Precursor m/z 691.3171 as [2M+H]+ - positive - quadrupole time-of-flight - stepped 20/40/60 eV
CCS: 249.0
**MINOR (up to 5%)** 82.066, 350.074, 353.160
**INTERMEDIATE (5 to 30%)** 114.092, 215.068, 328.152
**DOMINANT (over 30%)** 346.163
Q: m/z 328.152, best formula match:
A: C17H21F3NO2+
Q: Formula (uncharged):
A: C17H22F3NO3
Q: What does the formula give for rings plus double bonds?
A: 6
Q: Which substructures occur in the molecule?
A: amide, alcohol, methoxy, benzene ring, pyrrolidine, trifluoromethyl
Q: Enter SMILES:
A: COC1CC(CO)N(C(=O)c2ccc(C(C)(C)C(F)(F)F)cc2)C1
